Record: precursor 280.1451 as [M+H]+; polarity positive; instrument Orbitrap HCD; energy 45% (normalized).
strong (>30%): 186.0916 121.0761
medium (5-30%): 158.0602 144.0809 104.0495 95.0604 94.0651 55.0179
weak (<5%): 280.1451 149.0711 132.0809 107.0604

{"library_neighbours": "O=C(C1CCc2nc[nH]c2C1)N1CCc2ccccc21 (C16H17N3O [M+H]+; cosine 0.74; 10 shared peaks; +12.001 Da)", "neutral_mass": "279.1372", "formula": "C17H17N3O", "fragments": "186.0916 C12H12NO+; 158.0602 C10H8NO+; 144.0809 C10H10N+; 121.0761 C7H9N2+; 55.0179 C3H3O+", "rdbe": "11", "class": "Organoheterocyclic compounds > Indoles and derivatives > N-alkylindoles", "name": "Ramosetron", "smiles": "Cn1cc(C(=O)C2CCc3nc[nH]c3C2)c2ccccc21"}
